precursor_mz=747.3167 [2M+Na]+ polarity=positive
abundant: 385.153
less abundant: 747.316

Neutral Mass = 362.1630
Formula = C22H22N2O3
Instrument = Bruker timsTOF Pro 2
Collision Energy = 20 eV
Ccs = 264.4
